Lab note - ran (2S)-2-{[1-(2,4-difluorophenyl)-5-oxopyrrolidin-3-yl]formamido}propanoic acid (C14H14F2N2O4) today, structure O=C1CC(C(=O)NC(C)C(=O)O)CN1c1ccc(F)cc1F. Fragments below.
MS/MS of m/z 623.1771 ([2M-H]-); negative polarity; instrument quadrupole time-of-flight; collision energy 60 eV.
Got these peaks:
88.0400 32% = C3H6NO2- / 94.0294 9% = C5H4NO- / 98.0246 39% = C4H4NO2- / 98.0609 7% = C5H8NO- / 126.0557 63% = C6H8NO2- / 138.0557 100% = C7H8NO2- / 170.0456 63% = C7H8NO4- / 182.0456 63% = C8H8NO4- / 239.0639 8% = C11H9F2N2O2- / 311.0845 23% = C14H13F2N2O4-
CCS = 237.7
